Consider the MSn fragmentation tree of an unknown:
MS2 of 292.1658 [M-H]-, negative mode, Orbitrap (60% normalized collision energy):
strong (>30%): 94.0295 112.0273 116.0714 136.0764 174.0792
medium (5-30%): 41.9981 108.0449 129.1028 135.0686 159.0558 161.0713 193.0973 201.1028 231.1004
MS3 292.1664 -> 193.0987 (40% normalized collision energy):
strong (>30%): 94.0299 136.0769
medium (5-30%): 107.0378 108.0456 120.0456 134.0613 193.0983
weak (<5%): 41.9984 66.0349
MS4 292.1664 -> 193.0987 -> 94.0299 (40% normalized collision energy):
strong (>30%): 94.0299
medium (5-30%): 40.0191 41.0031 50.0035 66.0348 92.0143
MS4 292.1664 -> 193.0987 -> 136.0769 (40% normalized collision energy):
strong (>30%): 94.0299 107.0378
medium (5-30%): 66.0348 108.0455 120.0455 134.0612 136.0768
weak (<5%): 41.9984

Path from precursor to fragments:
C15H22N3O3- -(C5H9NO)-> C10H13N2O2- -(C5H9NO)-> C5H4NO-
C15H22N3O3- -(C5H9NO)-> C10H13N2O2- -(C2H3NO)-> C8H10NO-
What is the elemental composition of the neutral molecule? C15H23N3O3
Candidate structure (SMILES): CNC(=O)C(NC(=O)c1ccc(C(C)C)[nH]c1=O)C(C)C
